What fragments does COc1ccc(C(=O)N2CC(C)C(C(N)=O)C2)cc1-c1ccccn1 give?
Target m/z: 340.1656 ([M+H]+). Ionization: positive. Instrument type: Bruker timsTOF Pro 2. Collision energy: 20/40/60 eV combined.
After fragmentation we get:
```
212.0712[1.00]
169.0527[0.54]
340.1662[0.32]
184.0762[0.20]
141.0575[0.05]
168.0447[0.05]
154.0655[0.04]
156.0808[0.04]
```
CCS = 178.6
